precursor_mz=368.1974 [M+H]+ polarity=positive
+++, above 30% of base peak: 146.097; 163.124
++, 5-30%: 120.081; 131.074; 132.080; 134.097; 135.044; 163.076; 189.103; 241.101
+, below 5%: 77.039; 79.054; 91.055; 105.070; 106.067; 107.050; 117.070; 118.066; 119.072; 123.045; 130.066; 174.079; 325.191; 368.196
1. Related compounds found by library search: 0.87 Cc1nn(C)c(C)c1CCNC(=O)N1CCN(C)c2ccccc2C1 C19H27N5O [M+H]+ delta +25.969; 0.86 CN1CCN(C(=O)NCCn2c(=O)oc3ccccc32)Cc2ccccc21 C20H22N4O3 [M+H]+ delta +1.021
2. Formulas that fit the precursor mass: C15H31Cl2N5O (-1.2 ppm), C21H25N3O3 (+1.4 ppm), C15H27F2N3O5 (-4.8 ppm); 48 CHNOPSFCl formulas within 10 ppm
3. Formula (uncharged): C21H25N3O3
4. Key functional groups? aniline nitrogen; urea; benzene ring
5. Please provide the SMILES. CN1CCN(C(=O)NCc2cccc3c2OCCCO3)Cc2ccccc21
6. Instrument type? Bruker timsTOF Pro 2
7. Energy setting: stepped 20/40/60 eV
8. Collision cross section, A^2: 181.5
